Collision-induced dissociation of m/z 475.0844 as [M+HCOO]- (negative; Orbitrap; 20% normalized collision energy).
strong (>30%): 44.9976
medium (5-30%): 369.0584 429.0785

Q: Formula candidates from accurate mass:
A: C11H20F5N4O4PS (-0.2 ppm), C20H19ClN4O3S (-1.0 ppm), C14H18ClF3N4O6 (-1.2 ppm), C15H14ClF3N8O2 (-4.3 ppm); 154 CHNOPSFCl formulas within 5 ppm
Q: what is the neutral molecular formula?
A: C20H19ClN4O3S
Q: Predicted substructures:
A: ester, alcohol, methoxy, benzene ring, thiophene, aryl chloride
Q: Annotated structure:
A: COC(=O)CC1N=C(c2ccc(Cl)cc2)c2c(sc(CO)c2C)-n2c(C)nnc21
